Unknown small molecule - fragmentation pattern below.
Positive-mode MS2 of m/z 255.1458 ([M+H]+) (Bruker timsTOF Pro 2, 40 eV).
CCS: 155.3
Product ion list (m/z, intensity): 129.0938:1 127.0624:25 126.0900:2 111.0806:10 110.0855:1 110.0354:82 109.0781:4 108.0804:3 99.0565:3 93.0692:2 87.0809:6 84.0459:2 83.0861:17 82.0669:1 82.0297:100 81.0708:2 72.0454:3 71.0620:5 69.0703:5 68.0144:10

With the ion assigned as [M+H]+, the free molecule has mass 255.1458 - 1.0073 = 254.1385.
Tolerance 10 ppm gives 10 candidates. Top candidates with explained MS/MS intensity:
C8H19FN4O4 -2.0 ppm, 62%
C11H18N4O3 +2.5 ppm, 98%
C9H23N2O4P -4.0 ppm, 52%
C9H15FN8 -7.3 ppm, 48%
The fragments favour C11H18N4O3 (+2.5 ppm; RDBE 5).
Fragment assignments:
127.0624 C4H7N4O+, loss of C7H12O2
111.0806 C7H11O+, loss of C4H8N4O2
110.0354 C4H4N3O+, loss of C7H15NO2
108.0804 C7H10N+, loss of C4H9N3O3
87.0809 C5H11O+, loss of C6H8N4O2
83.0861 C6H11+, loss of C5H8N4O3
69.0703 C5H9+, loss of C6H10N4O3
For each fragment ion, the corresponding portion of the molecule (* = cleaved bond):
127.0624 *NC(=O)c1cn(C)nn1
111.0806 *C(=O)CC(*)(CC)CC
110.0354 *C(=O)c1cn(C)nn1
83.0861 *CC(*)(CC)CC
Identification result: 3-ethyl-3-[(1-methyl-1H-1,2,3-triazol-4-yl)formamido]pentanoic acid (C11H18N4O3) with SMILES CCC(CC)(CC(=O)O)NC(=O)c1cn(C)nn1.
